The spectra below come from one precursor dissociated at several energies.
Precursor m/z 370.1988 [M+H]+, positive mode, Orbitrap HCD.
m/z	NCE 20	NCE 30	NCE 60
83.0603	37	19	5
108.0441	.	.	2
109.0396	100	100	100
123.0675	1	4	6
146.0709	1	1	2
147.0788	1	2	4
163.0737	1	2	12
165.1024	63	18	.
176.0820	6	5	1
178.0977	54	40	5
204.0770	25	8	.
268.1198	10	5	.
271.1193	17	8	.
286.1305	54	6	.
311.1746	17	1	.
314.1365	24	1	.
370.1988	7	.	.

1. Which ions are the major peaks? 314.1365 C14H16N7O2+, 178.0977 C9H12N3O+, 165.1024 C9H13N2O+, 109.0396 C5H5N2O+, 83.0603 C4H7N2+
2. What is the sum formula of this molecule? C18H23N7O2
3. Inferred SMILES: COc1ccc(NC(=O)c2cnn(C(C)(C)C)c2C)cc1-n1nnnc1C
